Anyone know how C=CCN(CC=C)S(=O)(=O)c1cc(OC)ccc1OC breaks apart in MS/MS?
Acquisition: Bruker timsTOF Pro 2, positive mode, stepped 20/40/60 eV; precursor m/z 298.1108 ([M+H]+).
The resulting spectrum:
BEGIN PEAKS
77.0399,345;
79.0557,89;
92.0267,218;
96.0818,77;
105.0709,78;
107.0502,200;
109.0656,264;
135.0813,180;
137.0605,272;
163.0764,175;
178.0998,999;
201.0225,127
END PEAKS
